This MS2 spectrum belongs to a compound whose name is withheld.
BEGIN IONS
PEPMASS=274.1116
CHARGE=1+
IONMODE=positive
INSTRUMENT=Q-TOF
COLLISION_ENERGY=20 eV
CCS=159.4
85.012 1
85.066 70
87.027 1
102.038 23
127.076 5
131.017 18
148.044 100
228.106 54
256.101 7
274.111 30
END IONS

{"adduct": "[M+H]+", "neutral_mass": "273.1035", "precursor_ion": "C12H20NO4S+", "fragments": "228.106 C11H18NO2S+, 148.044 C5H10NO2S+, 85.066 C5H9O+", "neutral_losses": "CH2O2 (formic acid (or H2O + CO)) to 228.106", "formula": "C12H19NO4S", "rdbe": "4", "groups": "carboxylic acid; amide; thioether", "smiles": "O=C(CC1CCCCO1)NC1(C(=O)O)CCSC1"}
